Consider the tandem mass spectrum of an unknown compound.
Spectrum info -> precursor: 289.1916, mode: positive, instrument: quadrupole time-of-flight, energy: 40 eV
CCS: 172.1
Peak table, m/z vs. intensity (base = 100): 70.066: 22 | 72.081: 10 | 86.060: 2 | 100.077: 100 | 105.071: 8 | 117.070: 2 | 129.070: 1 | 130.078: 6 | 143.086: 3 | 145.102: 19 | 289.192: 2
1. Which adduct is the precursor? [M+H]+
2. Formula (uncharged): C17H24N2O2
3. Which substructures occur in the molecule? amide, tertiary amine, benzene ring, morpholine
4. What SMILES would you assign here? c1ccc(CC2CN(C(=O)C3CN(C)CCO3)C2)c(C)c1
5. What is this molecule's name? 4-methyl-2-{3-[(2-methylphenyl)methyl]azetidine-1-carbonyl}morpholine
